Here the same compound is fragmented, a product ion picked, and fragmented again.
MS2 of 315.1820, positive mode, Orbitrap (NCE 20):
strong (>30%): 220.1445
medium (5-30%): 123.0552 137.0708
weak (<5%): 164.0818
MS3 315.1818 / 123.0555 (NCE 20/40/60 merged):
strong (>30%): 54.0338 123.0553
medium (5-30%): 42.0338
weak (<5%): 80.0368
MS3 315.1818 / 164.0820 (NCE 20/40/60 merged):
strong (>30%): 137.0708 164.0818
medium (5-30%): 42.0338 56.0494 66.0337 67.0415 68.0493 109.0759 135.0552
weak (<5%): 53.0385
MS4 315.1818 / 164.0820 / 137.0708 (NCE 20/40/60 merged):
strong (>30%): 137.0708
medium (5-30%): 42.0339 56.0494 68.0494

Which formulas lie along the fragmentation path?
C17H23N4O2+, minus C11H16N2O gives C6H7N2O+
C17H23N4O2+, minus C9H13NO gives C8H10N3O+, minus CHN gives C7H9N2O+
Adduct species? [M+H]+. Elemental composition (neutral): C17H22N4O2. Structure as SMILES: C1CC(COc2ccncc2)CN(C(=O)c2cc(C)nn2C)C1.
